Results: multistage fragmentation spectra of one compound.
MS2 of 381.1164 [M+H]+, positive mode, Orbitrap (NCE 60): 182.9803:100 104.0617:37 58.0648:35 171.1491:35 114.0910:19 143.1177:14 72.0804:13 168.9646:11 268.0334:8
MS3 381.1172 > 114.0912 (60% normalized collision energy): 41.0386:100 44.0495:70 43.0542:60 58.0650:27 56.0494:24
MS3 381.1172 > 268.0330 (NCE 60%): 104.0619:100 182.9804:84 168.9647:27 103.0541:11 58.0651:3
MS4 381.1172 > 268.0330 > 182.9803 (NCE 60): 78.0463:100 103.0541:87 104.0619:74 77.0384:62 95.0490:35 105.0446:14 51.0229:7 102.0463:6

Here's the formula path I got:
C18H26BrN2O2+ -(C12H14BrNO)-> C6H12NO+
C18H26BrN2O2+ -(C6H11NO)-> C12H15BrNO+ -(C4H7NO)-> C8H8Br+
{"formula": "C18H25BrN2O2", "smiles": "O=C(CCc1ccccc1Br)N1CCCN(C2CCOC2)CC1"}
